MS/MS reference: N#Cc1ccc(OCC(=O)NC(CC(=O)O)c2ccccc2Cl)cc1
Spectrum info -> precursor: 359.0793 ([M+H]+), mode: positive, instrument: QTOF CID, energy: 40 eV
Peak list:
165.0108 53
152.0271 19
141.0105 100
140.0268 19
137.0159 26
132.0452 79
125.0161 20
113.0162 22
104.0504 24
77.0388 19
